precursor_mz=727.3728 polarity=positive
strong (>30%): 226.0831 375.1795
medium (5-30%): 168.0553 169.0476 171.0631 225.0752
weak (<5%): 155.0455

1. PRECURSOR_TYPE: [2M+Na]+
2. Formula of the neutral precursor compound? C20H24N4O2
3. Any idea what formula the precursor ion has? C40H48N8NaO4+
4. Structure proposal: CC(Oc1cccc(C(C)(C)C)c1)C(=O)NCc1nnc2ccccn12
5. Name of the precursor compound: 2-(3-tert-butylphenoxy)-N-({[1,2,4]triazolo[4,3-a]pyridin-3-yl}methyl)propanamide
6. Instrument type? Bruker timsTOF Pro 2
7. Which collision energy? 60 eV
8. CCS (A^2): 272.6
